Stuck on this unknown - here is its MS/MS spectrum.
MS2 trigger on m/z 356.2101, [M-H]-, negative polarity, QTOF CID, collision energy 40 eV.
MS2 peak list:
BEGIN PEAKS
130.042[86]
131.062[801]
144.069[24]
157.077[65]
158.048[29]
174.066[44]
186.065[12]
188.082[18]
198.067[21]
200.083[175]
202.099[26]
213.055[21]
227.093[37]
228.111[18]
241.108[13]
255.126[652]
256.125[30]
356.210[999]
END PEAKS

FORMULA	C19H27N5O2
SMILES	CCN(CC)C(=O)CN1CCN(C(=O)c2n[nH]c3ccc(C)cc23)CC1
NAME	N,N-diethyl-2-[4-(5-methyl-1H-indazole-3-carbonyl)piperazin-1-yl]acetamide
